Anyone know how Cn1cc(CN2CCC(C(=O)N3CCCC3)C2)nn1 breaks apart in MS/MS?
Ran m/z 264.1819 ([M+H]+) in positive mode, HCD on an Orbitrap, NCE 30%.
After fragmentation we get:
(140.1069) 100 / (98.0599) 97 / (181.1335) 96 / (97.0759) 81 / (165.1022) 48 / (195.1492) 35 / (68.0494) 33 / (264.1818) 30 / (169.1336) 20 / (236.1758) 17 / (72.0806) 16 / (84.0807) 15 / (55.0542) 13 / (205.1336) 11 / (122.0598) 9 / (137.1073) 9 / (109.0759) 9 / (70.0650) 8 / (82.0650) 8 / (124.0756) 6
